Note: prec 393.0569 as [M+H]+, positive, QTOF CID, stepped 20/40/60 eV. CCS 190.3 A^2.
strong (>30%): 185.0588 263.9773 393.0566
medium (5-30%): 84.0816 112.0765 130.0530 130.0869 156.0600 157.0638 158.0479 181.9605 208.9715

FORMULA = C16H17BrN4O3
GROUPS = carboxylic acid; urea; benzene ring; piperidine; pyrazole; aryl bromide
SMILES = O=C(O)C1CCN(C(=O)Nc2cnn(-c3ccccc3Br)c2)CC1
